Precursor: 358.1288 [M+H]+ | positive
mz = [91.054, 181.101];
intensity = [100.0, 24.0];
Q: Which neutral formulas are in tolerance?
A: C11H21ClFN5O5 (0.0 ppm), C10H21FN5O6P (+0.5 ppm), C19H19NO6 (+0.8 ppm), C11H20F5NO6 (+1.2 ppm); 35 CHNOPSFCl formulas within 5 ppm
Q: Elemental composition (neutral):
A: C19H19NO6
Q: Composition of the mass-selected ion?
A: C19H20NO6+
Q: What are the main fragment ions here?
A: 91.054 C7H7+
Q: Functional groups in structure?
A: carboxylic acid, ester, carbamate, benzene ring
Q: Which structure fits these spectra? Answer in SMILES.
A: O=C(CC(NC(=O)OCc1ccccc1)C(=O)O)OCc1ccccc1
Q: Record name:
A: Z-Asp(OBzl)-OH
Q: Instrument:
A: Orbitrap ID-X
Q: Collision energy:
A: stepped or merged NCE 20/30/60
